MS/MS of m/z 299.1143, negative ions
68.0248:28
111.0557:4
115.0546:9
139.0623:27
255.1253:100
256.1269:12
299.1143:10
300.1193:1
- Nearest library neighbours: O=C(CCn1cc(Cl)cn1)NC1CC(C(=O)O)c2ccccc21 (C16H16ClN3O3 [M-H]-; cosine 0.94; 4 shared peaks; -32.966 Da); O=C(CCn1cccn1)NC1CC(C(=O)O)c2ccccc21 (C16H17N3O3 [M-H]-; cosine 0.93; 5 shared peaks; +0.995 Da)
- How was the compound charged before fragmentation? [M-H]-
- Mass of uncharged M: 300.1222
- Which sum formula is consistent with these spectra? C15H16N4O3
- Which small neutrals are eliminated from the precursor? CO2 (carbon dioxide) to 255.1253
- Give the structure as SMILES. O=C(CCn1ccnn1)NC1CC(C(=O)O)c2ccccc21
- Instrument: Bruker timsTOF Pro 2
- CE: 20/40/60 eV combined
- Collision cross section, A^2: 176.5
